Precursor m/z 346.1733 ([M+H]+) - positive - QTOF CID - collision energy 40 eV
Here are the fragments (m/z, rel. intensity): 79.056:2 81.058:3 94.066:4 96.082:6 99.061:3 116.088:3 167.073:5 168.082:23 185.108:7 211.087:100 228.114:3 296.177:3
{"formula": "C19H21F2N3O", "smiles": "CC1(C)C(CNC(=O)NCc2cccc(-c3cccnc3)c2)C1(F)F"}
